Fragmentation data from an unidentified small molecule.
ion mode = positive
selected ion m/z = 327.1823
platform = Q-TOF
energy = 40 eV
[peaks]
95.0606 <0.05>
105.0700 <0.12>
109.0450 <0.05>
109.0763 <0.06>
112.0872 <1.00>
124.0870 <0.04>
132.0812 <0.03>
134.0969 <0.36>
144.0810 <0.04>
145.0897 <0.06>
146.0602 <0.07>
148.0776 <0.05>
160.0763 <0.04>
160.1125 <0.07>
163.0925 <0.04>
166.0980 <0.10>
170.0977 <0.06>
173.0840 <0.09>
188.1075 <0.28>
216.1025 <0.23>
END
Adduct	[M+H]+
Formula	C18H22N4O2
Name	N-(3,4-dimethyl-1H-pyrazol-5-yl)-1-(2,3-dimethylphenyl)-5-oxopyrrolidine-3-carboxamide
Smiles	Cc1cccc(N2CC(C(=O)Nc3[nH]nc(C)c3C)CC2=O)c1C
